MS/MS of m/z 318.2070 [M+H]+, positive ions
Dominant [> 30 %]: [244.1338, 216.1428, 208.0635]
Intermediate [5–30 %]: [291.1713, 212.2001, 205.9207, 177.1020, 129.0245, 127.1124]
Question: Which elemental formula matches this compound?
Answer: C19H27NO3
Question: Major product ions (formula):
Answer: 244.1338 C15H18NO2+
Question: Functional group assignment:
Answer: amide, benzene ring
Question: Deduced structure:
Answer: CC(C)(C)OC(C(=O)N1CC2(CCOCC2)C1)c1ccccc1
Question: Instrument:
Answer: Bruker timsTOF Pro 2
Question: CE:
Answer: stepped 20/40/60 eV
Question: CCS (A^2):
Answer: 268.3
